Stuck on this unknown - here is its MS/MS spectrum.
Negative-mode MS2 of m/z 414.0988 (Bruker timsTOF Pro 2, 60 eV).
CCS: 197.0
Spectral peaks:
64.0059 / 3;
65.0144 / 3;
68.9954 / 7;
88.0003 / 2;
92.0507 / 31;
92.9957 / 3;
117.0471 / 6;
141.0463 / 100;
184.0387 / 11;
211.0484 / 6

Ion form [M-H]-; neutral M computed as 414.0988 + 1.0073 = 415.1061.
Formula: C20H13F4N5O, +1.1 ppm, RDBE 15 (one of 199 candidates at 10 ppm).
Fragment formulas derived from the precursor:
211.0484 C10H6F3N2-, loss of C10H6FN3O
141.0463 C9H5N2-, loss of C11H7F4N3O
92.0507 C6H6N-, loss of C14H6F4N4O
68.9954 CF3-, loss of C19H12FN5O
Matched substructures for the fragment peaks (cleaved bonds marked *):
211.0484 *c1cnn(-c2ccccc2)c1C(F)(F)F
68.9954 *C(F)(F)F
The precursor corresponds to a C20H13F4N5O species with structure O=C(Nc1ccc(-n2cccn2)c(F)c1)c1cnn(-c2ccccc2)c1C(F)(F)F.
